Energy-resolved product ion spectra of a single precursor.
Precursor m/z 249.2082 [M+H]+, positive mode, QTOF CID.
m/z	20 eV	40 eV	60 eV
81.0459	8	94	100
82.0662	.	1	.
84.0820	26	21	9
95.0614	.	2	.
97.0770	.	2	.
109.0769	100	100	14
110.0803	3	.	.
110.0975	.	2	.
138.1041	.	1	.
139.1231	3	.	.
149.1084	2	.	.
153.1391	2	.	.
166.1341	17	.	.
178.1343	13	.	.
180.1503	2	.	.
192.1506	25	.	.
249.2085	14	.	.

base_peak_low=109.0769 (C6H9N2+); base_peak_high=81.0459 (C4H5N2+)
Question: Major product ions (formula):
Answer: 192.1506 C11H18N3+; 178.1343 C10H16N3+; 166.1341 C9H16N3+; 109.0769 C6H9N2+; 84.0820 C5H10N+; 81.0459 C4H5N2+
Question: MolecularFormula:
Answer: C14H24N4
Question: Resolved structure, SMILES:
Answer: CCn1nccc1CN(CC1CCCN1)C1CC1
